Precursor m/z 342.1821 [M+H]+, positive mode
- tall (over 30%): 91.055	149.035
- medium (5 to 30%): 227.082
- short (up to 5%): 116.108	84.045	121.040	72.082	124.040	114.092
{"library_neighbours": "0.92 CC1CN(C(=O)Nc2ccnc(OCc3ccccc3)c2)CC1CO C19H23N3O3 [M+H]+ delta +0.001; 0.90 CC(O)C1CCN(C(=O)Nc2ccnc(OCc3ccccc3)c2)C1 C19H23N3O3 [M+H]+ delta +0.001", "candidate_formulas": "C12H23N9OS (+0.6 ppm), C16H30ClF2NS (-2.1 ppm), C19H23N3O3 (+2.6 ppm), C9H24FN9O2S (-2.8 ppm), C17H20FN7 (-4.7 ppm); 41 CHNOPSFCl formulas within 10 ppm", "formula": "C19H23N3O3", "precursor_ion": "C19H24N3O3+", "fragments": "227.082 C13H11N2O2+, 149.035 C7H5N2O2+, 116.108 C6H14NO+, 91.055 C7H7+, 84.045 C4H6NO+", "smiles": "CC1CN(C(=O)Nc2ccnc(OCc3ccccc3)c2)CCCO1", "instrument": "Bruker timsTOF Pro 2", "collision_energy": "40 eV", "ccs": "186.2"}
